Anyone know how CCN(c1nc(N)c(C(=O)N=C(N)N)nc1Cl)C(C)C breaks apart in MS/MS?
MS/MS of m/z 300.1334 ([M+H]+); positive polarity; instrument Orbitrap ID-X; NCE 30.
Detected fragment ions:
mz,intensity
129.022,4
171.069,6
189.054,3
199.038,12
215.106,6
217.049,10
241.085,94
259.096,100
300.134,12
